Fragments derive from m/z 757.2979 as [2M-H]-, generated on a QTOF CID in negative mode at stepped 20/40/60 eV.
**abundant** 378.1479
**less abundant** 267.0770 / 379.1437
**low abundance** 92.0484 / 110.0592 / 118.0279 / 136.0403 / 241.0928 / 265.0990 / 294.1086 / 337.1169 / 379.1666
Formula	C21H21N3O4
Precursor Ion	C42H41N6O8-
Fragments	378.1479 C21H20N3O4-; 267.0770 C15H11N2O3-
Smiles	c1ccc(NC(=O)c2cccc(NC(=O)Cc3c(C)noc3C)c2)cc1OC
